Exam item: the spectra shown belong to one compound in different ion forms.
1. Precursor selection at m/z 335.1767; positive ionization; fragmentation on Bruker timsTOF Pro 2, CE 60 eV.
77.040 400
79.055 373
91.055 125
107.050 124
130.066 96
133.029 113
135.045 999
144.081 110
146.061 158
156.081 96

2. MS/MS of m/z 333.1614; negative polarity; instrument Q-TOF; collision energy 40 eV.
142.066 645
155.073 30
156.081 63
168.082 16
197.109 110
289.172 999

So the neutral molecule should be 334.1694 from 335.1767 as [M+H]+, 334.1687 from 333.1614 as [M-H]-.
- What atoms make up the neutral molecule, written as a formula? C21H22N2O2
- Main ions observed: from the [M+H]+ precursor, 146.061 C9H8NO+; 135.045 C8H7O2+; 91.055 C7H7+; 79.055 C6H7+; 77.040 C6H5+
- Translate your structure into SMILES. O=C(O)c1ccccc1CN1CCC(c2c[nH]c3ccccc23)CC1
